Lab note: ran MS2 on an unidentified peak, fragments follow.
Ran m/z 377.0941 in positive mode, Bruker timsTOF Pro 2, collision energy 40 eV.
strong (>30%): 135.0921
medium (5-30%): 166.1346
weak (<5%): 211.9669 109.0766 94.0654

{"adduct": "[M+H]+", "formula": "C18H18Cl2N4O", "groups": "amide; benzene ring; indole; pyrazole; aryl chloride", "smiles": "CN(C(=O)c1[nH]c2ccc(Cl)cc2c1Cl)C1CCCc2c1cnn2C"}
